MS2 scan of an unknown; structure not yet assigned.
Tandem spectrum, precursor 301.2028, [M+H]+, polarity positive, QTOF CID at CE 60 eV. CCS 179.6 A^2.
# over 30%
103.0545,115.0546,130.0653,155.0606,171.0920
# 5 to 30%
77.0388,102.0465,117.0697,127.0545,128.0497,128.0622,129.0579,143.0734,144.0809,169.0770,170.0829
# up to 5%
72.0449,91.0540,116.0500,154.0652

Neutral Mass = 300.1950
Formula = C17H24N4O
Rdbe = 8
Groups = amide; secondary amine; benzene ring; pyrazole
Smiles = CC(CC(=O)N(C)C)NCc1cccc(-c2cnn(C)c2)c1
Name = N,N-dimethyl-3-({[3-(1-methyl-1H-pyrazol-4-yl)phenyl]methyl}amino)butanamide
